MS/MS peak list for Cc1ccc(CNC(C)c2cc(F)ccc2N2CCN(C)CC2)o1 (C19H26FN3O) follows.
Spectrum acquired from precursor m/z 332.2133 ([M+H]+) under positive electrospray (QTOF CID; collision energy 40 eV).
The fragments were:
70.066 116
95.050 541
136.057 141
148.056 96
148.062 29
149.065 114
150.072 205
162.072 114
163.079 213
177.083 36
178.104 999
192.107 99
193.114 57
205.113 62
206.122 508
221.145 271
